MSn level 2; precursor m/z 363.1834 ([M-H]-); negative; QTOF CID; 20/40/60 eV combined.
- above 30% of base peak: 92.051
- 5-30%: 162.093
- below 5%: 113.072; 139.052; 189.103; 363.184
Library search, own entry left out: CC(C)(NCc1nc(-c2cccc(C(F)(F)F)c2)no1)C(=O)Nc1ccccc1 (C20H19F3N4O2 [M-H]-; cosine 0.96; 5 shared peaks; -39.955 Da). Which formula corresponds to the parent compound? C21H24N4O2. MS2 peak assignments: 189.103 C11H13N2O-, 162.093 C10H12NO-, 92.051 C6H6N-. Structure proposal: CCc1ccc(-c2noc(CNC(C)(C)C(=O)Nc3ccccc3)n2)cc1. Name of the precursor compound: 2-({[3-(4-ethylphenyl)-1,2,4-oxadiazol-5-yl]methyl}amino)-2-methyl-N-phenylpropanamide.
